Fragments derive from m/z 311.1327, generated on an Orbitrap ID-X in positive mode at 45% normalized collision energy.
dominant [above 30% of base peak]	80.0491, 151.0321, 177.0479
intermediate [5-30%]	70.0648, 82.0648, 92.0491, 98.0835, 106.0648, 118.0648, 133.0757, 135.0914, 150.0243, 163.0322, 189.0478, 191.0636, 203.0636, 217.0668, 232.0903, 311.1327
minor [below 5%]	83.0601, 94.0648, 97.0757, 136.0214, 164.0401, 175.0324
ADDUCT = [M+H]+
FORMULA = C17H18N4S
FRAGMENTS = 177.0479 C9H9N2S+; 151.0321 C7H7N2S+; 150.0243 C7H6N2S+; 135.0914 C8H11N2+; 133.0757 C8H9N2+; 106.0648 C7H8N+; 82.0648 C5H8N+; 80.0491 C5H6N+
GROUPS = tertiary amine, benzene ring, pyridine, piperazine
SMILES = c1ccc2c(N3CCN(Cc4ccncc4)CC3)nsc2c1
